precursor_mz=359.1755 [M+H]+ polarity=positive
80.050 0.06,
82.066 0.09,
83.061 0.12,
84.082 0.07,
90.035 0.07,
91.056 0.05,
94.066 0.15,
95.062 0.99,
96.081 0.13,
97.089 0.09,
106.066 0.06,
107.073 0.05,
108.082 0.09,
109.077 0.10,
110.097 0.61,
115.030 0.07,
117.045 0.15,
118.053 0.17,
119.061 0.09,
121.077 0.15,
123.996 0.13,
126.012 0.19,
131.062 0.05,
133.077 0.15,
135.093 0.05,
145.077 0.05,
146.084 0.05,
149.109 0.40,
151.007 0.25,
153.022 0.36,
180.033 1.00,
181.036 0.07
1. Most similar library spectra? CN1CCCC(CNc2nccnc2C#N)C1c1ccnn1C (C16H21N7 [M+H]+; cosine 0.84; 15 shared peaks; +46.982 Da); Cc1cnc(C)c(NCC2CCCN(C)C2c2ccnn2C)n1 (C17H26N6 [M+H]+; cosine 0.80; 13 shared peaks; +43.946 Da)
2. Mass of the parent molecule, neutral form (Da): 358.1673
3. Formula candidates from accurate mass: C16H32Cl2O4 (+1.3 ppm), C18H23ClN6 (+2.7 ppm), C12H24F2N4O6 (+5.1 ppm); 66 CHNOPSFCl formulas within 10 ppm
4. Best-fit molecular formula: C18H23ClN6
5. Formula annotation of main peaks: 180.033 C8H7ClN3+; 153.022 C7H6ClN2+; 151.007 C7H4ClN2+; 133.077 C8H9N2+; 126.012 C6H5ClN+; 118.053 C7H6N2+; 110.097 C7H12N+; 95.062 C5H7N2+
6. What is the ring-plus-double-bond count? 10
7. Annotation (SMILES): Cc1c(Cl)cnc(NCC2CCCN(C)C2c2ccnn2C)c1C#N
8. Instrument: Bruker timsTOF Pro 2
9. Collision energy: 60 eV
10. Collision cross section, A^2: 187.2
